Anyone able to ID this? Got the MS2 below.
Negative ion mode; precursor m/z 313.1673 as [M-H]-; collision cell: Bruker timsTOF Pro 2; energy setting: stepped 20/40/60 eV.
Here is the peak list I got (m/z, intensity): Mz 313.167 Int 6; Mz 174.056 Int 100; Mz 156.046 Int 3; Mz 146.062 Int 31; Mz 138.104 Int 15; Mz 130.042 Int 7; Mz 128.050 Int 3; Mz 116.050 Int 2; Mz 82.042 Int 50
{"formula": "C17H22N4O2", "name": "3-(1-tert-butyl-1H-pyrazol-5-yl)-1-(2-hydroxy-2,3-dihydro-1H-inden-1-yl)urea", "smiles": "CC(C)(C)n1nccc1NC(=O)NC1c2ccccc2CC1O"}
